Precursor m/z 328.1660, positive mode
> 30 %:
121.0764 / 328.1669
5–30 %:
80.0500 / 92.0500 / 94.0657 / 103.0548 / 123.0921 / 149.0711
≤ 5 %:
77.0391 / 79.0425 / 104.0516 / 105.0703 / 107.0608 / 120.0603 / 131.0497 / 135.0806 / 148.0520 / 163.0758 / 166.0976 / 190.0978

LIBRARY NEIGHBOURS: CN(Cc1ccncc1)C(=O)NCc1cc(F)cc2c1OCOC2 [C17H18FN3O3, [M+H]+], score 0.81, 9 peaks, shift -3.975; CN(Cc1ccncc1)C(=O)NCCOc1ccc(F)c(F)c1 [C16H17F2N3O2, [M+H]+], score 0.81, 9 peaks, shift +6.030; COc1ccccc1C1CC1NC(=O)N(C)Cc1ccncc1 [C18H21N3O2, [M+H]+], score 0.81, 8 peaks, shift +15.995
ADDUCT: [M+H]+
FORMULA: C18H21N3O3
PRECURSOR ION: C18H22N3O3+
SMILES: COc1cccc2c1OCC(NC(=O)N(C)Cc1ccncc1)C2
NAME: 3-(8-methoxy-3,4-dihydro-2H-1-benzopyran-3-yl)-1-methyl-1-[(pyridin-4-yl)methyl]urea
INSTRUMENT: Bruker timsTOF Pro 2
COLLISION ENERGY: 20/40/60 eV combined
CCS: 171.7
